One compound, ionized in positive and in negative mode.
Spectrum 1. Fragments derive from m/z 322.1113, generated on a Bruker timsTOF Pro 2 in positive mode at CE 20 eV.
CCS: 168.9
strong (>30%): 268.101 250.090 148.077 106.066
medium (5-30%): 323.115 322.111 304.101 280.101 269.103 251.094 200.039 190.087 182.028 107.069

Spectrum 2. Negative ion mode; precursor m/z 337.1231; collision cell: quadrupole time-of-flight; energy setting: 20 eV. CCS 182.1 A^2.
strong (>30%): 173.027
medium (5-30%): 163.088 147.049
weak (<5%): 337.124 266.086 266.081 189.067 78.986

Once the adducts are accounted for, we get 338.1306 from 322.1113 as [M+H-NH3]+; 338.1304 from 337.1231 as [M-H]-.
1. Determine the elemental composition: C16H22N2O4S
2. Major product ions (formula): from the [M+H-NH3]+ precursor, 280.101 C14H18NO3S+; 268.101 C13H18NO3S+; 250.090 C13H16NO2S+; 148.077 C9H10NO+; 106.066 C7H8N+
3. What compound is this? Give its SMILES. NC(=O)CCN(C(=O)CS(=O)(=O)C1CCCC1)c1ccccc1
4. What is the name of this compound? 3-[2-(cyclopentanesulfonyl)-N-phenylacetamido]propanamide
